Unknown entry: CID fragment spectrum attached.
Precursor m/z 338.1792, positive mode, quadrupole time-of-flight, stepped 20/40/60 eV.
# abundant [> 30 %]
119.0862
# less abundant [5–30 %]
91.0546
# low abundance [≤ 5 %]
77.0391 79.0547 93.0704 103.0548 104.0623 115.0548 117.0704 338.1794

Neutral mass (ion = [M+H]+): 338.1792 - 1.0073 = 337.1719 Da.
We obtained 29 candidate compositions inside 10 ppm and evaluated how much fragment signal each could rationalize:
C18H25ClFN3 -0.5 ppm, 100%
C18H27NO3S +2.3 ppm, 100%
C19H20FN5 +4.9 ppm, 100%
C15H23N5O4 -9.1 ppm, 100%
Coverage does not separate C18H27NO3S from C19H20FN5; the formula is C18H27NO3S (+2.3 ppm, RDBE 6).
Which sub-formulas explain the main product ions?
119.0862 C9H11+, loss of C9H17NO3S
117.0704 C9H9+, loss of C9H19NO3S
91.0546 C7H7+, loss of C11H21NO3S; benzyl/tropylium
Fragment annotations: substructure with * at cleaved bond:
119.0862 *Cc1c(C)cccc1C
117.0704 *Cc1c(C)cccc1C
Answer: C18H27NO3S, Cc1cccc(C)c1CN(CC1CCCO1)C1CCS(=O)(=O)C1
